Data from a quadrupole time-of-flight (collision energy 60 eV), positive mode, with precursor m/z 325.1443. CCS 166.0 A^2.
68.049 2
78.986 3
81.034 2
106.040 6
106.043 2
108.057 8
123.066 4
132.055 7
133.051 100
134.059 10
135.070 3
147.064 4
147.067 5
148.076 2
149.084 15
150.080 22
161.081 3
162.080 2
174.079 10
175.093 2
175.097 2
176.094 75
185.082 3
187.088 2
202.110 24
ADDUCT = [M+H]+
NEUTRAL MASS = 324.1368
FORMULA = C13H20N6O2S
FRAGMENTS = 202.110 C10H12N5+, 176.094 C8H10N5+, 174.079 C8H8N5+, 147.067 C7H7N4+, 133.051 C6H5N4+
SMILES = Cn1ncc2c(N3CCN(CCS(C)(=O)=O)CC3)ncnc21
